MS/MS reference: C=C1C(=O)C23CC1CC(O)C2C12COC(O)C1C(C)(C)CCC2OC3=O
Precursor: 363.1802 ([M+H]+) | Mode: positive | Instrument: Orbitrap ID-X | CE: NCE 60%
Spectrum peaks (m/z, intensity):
- Large, >30%: 67.0539 [C5H7+] / 69.0695 [C5H9+] / 79.0538 [C6H7+] / 81.0695 [C6H9+] / 91.0539 [C7H7+] / 93.0696 [C7H9+] / 95.0487 [C6H7O+] / 95.0852 [C7H11+] / 105.0695 [C8H9+] / 107.0487 [C7H7O+] / 107.0851 [C8H11+] / 119.0852 [C9H11+] / 121.1008 [C9H13+] / 135.0437 [C8H7O2+] / 157.1006 / 159.1165
